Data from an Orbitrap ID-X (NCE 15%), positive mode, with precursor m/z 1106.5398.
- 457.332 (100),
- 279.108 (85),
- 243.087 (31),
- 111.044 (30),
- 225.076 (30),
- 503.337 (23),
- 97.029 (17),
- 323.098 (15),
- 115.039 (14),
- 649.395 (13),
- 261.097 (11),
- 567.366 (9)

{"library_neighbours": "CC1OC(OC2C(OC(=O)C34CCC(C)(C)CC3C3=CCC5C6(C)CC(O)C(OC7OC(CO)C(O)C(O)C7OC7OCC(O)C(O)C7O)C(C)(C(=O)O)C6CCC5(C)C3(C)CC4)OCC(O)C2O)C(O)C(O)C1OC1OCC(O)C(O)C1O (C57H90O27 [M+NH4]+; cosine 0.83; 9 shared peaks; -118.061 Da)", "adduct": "[M+NH4]+", "formula": "C52H80O24", "fragments": "279.108 C11H19O8+; 243.087 C11H15O6+; 97.029 C5H5O2+", "class": "Terpene glycosides", "np_class": "Terpenoids; Triterpenoids; Oleanane triterpenoids", "smiles": "O(C(=O)C12CCC(C)(C)CC1C1=CCC3C4(C)CC(O)C(OC5OC(C(=O)O)C(O)C(O)C5O)C(C)(C(=O)O)C4CCC3(C)C1(C)CC2)C1OCC(O)C(O)C1OC1OC(C)C(OC2OCC(O)C(O)C2O)C(O)C1O", "name": "3-GluA-28-Xyl(1-4)Rha(1-2)Ara Medicagenic acid (NMR)", "reported_from": "Medicago truncatula, Medicago sativa, Medicago citrina"}
